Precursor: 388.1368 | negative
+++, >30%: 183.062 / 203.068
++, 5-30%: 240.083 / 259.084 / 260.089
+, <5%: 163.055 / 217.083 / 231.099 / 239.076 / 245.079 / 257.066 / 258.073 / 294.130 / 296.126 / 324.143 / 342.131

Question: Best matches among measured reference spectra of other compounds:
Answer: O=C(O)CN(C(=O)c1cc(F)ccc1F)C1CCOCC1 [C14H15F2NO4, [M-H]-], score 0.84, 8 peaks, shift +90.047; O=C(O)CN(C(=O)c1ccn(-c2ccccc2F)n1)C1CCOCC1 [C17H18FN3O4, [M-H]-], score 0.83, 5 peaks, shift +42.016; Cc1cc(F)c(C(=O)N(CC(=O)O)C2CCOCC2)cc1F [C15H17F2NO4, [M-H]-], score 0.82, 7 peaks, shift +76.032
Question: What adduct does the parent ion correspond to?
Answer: [M-H]-
Question: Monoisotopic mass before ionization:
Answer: 389.1439
Question: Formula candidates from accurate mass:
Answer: C21H21F2NO4 (+0.5 ppm), C15H27Cl2F2N3O2 (-2.0 ppm), C14H32NO5PS2 (-4.8 ppm), C18H25F2NO4S (-8.1 ppm); 106 CHNOPSFCl formulas within 10 ppm
Question: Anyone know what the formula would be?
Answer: C21H21F2NO4
Question: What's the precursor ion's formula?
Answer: C21H20F2NO4-
Question: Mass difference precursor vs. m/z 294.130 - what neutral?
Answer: C2H3FO3
Question: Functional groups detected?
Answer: carboxylic acid; amide; benzene ring; aryl fluoride
Question: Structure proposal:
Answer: Cc1cc(F)ccc1-c1ccc(C(=O)N(CC(=O)O)C2CCOCC2)cc1F
Question: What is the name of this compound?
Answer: 2-(1-{2,4'-difluoro-2'-methyl-[1,1'-biphenyl]-4-yl}-N-(oxan-4-yl)formamido)acetic acid
Question: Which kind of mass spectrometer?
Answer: Bruker timsTOF Pro 2
Question: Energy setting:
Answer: 40 eV
Question: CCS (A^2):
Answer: 199.8
